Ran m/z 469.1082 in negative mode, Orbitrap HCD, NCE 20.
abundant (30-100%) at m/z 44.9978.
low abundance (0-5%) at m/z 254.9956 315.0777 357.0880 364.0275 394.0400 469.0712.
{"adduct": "[M+HCOO]-", "formula": "C21H25ClO5S", "class": "Carbohydrates and carbohydrate conjugates", "name": "Sotagliflozin", "smiles": "CCOc1ccc(Cc2cc(C3OC(SC)C(O)C(O)C3O)ccc2Cl)cc1"}
